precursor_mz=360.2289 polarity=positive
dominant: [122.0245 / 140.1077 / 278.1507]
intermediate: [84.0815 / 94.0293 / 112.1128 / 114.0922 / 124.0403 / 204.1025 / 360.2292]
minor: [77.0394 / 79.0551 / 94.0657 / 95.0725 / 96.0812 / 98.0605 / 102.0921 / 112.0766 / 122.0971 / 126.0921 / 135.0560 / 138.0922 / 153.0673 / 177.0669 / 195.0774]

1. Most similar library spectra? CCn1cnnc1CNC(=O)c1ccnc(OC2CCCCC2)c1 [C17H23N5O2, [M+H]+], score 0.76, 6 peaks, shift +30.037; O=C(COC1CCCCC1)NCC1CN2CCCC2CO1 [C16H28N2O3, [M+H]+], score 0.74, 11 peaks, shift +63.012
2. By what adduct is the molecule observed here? [M+H]+
3. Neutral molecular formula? C20H29N3O3
4. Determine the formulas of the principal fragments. 278.1507 C14H20N3O3+, 204.1025 C12H14NO2+, 140.1077 C8H14NO+, 122.0245 C6H4NO2+, 94.0293 C5H4NO+
5. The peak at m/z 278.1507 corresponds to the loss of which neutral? C6H10
6. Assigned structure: O=C(NCC1CN(C2CC2)CCO1)c1ccnc(OC2CCCCC2)c1
7. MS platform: Bruker timsTOF Pro 2
8. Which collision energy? 40 eV
9. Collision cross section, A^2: 206.4
